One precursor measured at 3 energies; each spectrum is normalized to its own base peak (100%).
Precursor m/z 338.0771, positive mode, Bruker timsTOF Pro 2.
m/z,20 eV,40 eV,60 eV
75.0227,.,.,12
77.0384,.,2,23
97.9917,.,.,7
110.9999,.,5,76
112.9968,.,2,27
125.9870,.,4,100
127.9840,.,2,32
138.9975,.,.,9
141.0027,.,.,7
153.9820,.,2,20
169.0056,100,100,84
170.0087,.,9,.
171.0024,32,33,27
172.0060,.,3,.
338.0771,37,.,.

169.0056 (C8H6ClO2+) is most intense at low collision energy but is overtaken by 125.9870 (C6H3ClO+) at high collision energy.
Adduct: [M+H]+
Formula: C14H15ClF3NO3
Name: 1-(4-chloro-2-methoxybenzoyl)-3-(trifluoromethyl)piperidin-3-ol
Smiles: COc1cc(Cl)ccc1C(=O)N1CCCC(O)(C(F)(F)F)C1
